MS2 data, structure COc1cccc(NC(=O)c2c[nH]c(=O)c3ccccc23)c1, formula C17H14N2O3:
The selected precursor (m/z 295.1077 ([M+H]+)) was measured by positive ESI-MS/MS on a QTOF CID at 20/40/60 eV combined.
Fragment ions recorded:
STRONG, over 30%: [295.109; 172.040; 124.077; 89.039]
MEDIUM, 5 to 30%: [144.045; 109.053; 93.058; 92.050]
Ion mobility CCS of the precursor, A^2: 170.1
